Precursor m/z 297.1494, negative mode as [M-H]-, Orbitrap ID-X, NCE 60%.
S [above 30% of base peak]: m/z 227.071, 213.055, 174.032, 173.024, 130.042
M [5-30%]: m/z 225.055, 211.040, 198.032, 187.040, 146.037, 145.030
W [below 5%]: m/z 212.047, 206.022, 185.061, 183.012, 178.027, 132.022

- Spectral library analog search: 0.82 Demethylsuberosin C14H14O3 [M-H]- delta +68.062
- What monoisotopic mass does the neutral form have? 298.1569
- Formulas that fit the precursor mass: C19H22O3 (-0.7 ppm), C11H26N2O5S (+1.5 ppm), C12H28ClN2O2P (-3.4 ppm); 15 CHNOPSFCl formulas within 5 ppm
- Deduce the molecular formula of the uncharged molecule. C19H22O3
- Which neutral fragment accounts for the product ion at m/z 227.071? C5H10
- So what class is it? Terpene lactones
- Identify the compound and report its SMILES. CC(C)=CCCC(C)=CCc1cc2ccc(=O)oc2cc1O
- Substance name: Ostruthin
- Family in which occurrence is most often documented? Apiaceae
